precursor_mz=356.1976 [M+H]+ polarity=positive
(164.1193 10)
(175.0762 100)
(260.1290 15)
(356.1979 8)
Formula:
C20H25N3O3
What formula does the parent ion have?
C20H26N3O3+
Main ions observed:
260.1290 C15H18NO3+; 175.0762 C11H11O2+; 164.1193 C9H14N3+
Proposed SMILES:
COc1ccc(C(=O)NC2CCOC2c2cnn(C)c2C)cc1C1CC1
MS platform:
Bruker timsTOF Pro 2
Collision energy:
20 eV
CCS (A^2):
197.1
